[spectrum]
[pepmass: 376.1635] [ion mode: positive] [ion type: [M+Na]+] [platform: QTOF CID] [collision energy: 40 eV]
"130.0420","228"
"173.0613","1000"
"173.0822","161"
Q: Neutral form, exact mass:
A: 353.1739
Q: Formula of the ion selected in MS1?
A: C20H23N3NaO3+
Q: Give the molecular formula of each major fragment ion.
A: 173.0822 C9H12NNaO+; 173.0613 C11H9O2+
Q: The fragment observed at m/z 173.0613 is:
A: C11H9O2+
Q: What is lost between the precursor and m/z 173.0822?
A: C11H11N2O2
Q: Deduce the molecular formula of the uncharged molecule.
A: C20H23N3O3
Q: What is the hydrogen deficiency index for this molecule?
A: 11
Q: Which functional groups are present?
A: amide, benzene ring, piperidine, furan
Q: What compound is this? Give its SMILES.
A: CCc1ccc2occ(C(=O)N3CCCCC3c3noc(CC)n3)c2c1
